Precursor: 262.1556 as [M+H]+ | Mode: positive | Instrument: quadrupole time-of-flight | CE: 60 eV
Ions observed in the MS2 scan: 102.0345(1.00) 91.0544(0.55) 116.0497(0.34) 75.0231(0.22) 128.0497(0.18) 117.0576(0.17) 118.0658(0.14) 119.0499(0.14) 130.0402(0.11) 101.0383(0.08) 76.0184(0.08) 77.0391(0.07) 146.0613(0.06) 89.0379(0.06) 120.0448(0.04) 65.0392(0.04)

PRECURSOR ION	C14H20N3O2+
DIAGNOSTIC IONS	77.0391 = phenyl
FORMULA	C14H19N3O2
RDBE	7
GROUPS	amide; tertiary amine; nitrile; benzene ring
SMILES	CC(C)N(CCOc1ccc(C#N)cc1)CC(N)=O
